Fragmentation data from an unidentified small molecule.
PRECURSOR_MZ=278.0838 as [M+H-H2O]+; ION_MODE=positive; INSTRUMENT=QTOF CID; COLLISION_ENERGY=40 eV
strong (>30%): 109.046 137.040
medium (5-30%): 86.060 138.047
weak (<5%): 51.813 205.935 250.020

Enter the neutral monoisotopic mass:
295.0856
What's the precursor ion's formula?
C14H13FNO4+
Characteristic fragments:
109.046 = fluorobenzyl
So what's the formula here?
C14H14FNO5
What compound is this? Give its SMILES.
c1cc2c(cc1F)CC(C(=O)N1CCOCC1C(=O)O)O2
